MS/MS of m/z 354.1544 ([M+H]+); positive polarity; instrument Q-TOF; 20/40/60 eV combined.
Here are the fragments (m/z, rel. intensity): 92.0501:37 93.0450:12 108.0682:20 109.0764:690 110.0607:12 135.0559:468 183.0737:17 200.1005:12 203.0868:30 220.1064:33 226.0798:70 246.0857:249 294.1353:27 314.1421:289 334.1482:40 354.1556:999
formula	C16H18F3N5O
smiles	Cc1cc(NC(=O)NCC2CCc3nc(C(F)(F)F)cn3C2)ccn1
